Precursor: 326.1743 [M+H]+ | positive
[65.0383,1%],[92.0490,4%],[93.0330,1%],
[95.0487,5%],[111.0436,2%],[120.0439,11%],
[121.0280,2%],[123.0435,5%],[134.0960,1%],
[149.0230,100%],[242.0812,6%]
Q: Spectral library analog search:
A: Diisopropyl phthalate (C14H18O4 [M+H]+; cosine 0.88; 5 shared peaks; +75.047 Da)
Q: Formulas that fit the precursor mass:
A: C10H21F2N7O3 (-1.1 ppm), C18H25F2NS (-1.7 ppm), C15H32ClNS2 (+1.7 ppm), C20H23NO3 (-2.4 ppm); 16 CHNOPSFCl formulas within 5 ppm
Q: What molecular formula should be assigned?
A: C20H23NO3
Q: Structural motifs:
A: amide; benzene ring
Q: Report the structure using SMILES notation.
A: C(C)(C)c1cccc(C(C)C)c1NC(=O)c1ccc2c(c1)OCO2
Q: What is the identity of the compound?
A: N-(2,6-diisopropylphenyl)-1,3-benzodioxole-5-carboxamide
Q: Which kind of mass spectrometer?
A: Orbitrap ID-X
Q: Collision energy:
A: NCE 60
